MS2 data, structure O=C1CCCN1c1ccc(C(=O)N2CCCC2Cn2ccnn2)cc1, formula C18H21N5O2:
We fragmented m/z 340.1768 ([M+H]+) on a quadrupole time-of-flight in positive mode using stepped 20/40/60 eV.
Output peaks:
104.050:2[C7H6N+] 117.058:3[C8H7N+] 120.045:3[C7H6NO+] 132.045:3[C8H6NO+] 160.076:15[C10H10NO+] 188.071:72[C11H10NO2+] 271.146:100[C16H19N2O2+]
CCS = 174.4
